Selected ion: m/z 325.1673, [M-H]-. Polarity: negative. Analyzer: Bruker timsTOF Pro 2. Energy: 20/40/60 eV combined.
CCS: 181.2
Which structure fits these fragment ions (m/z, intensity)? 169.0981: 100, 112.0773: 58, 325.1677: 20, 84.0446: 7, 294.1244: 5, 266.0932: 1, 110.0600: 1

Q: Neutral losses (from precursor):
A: CH5N (methylamine) to 294.1244
Q: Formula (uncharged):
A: C18H22N4O2
Q: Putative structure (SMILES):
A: CNC(=O)C1(C(=O)N(C)Cc2nc(-c3ccccc3)c[nH]2)CCC1
